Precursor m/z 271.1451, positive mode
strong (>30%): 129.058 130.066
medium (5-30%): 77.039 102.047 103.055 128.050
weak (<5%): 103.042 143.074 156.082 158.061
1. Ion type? [M+H]+
2. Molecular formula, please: C16H18N2O2
3. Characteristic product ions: 77.039 = phenyl
4. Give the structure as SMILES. CC1COCCN(C(=O)c2ccc3ncccc3c2)C1
5. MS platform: Bruker timsTOF Pro 2
6. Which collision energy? 60 eV
7. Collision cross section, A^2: 168.4
